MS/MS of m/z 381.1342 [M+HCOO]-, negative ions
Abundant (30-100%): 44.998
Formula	C14H20N6O2S
Groups	sulfonamide; imidazole; pyrimidine
Smiles	CN(CC1CN(c2ncnc3ncn(C)c23)C1)S(=O)(=O)C1CC1
Instrument	Orbitrap ID-X
Collision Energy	NCE 20
